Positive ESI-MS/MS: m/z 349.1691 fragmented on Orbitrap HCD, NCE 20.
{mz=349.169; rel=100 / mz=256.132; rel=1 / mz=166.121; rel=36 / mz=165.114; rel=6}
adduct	[M+H]+
formula	C17H24N4O2S
smiles	Cc1cc(C)c(S(=O)(=O)Nc2c(C)nc(N(C)C)nc2C)cc1C
